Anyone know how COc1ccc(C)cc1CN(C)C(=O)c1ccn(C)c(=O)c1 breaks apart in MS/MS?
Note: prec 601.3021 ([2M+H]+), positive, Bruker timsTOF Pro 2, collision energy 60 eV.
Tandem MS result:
301.155 13
179.082 3
165.067 4
136.039 12
135.081 100
110.060 2
107.086 7
105.070 35
Collision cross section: 240.2
